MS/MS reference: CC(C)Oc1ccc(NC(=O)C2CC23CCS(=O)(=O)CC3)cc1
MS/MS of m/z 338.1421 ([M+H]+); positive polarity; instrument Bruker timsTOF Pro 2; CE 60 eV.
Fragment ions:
Large [above 30% of base peak]	77.0396 [C6H5+] / 91.0550 [C7H7+] / 93.0708 [C7H9+]
Medium [5-30%]	109.0533 [C6H7NO+] / 110.0608 [C6H8NO+]
Small [below 5%]	79.0548 [C6H7+] / 93.0343 [C6H5O+] / 108.0454 [C6H6NO+]
CCS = 186.4
